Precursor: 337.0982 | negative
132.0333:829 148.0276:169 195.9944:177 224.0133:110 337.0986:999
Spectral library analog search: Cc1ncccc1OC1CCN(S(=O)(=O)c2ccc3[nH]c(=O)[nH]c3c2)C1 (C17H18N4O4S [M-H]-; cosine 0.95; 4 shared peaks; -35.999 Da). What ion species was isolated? [M-H]-. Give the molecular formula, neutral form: C14H18N4O4S. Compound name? 5-({3-[(3R)-3-hydroxypyrrolidin-1-yl]azetidin-1-yl}sulfonyl)-2,3-dihydro-1H-1,3-benzodiazol-2-one. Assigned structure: O=c1[nH]c2ccc(S(=O)(=O)N3CC(N4CCC(O)C4)C3)cc2[nH]1. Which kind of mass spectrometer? Bruker timsTOF Pro 2. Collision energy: stepped 20/40/60 eV. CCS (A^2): 169.1.
